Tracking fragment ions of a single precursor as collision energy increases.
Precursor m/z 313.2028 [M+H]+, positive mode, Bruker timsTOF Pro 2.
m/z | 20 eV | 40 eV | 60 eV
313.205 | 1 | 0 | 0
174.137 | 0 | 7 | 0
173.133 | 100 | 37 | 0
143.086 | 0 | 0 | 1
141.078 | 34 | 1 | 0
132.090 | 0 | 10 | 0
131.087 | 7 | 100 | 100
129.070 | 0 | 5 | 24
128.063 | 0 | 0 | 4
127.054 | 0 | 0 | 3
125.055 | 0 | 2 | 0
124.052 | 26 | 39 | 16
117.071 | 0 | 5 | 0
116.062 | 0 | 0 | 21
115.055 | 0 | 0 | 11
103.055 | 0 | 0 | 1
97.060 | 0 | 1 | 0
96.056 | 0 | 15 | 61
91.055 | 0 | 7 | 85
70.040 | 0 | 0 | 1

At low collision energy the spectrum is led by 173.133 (C13H17+); at high energy, 131.087 (C10H11+) takes over.
Question: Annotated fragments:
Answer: 173.133 C13H17+, 141.078 C5H9N4O+, 131.087 C10H11+, 129.070 C10H9+, 124.052 C5H6N3O+, 116.062 C9H8+, 115.055 C9H7+, 96.056 C4H6N3+
Question: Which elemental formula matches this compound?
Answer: C18H24N4O
Question: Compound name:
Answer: N-[(1R)-7-(propan-2-yl)-1,2,3,4-tetrahydronaphthalen-1-yl]-3-(4H-1,2,4-triazol-3-yl)propanamide
Question: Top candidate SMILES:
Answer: CC(C)c1ccc2c(c1)C(NC(=O)CCc1nnc[nH]1)CCC2
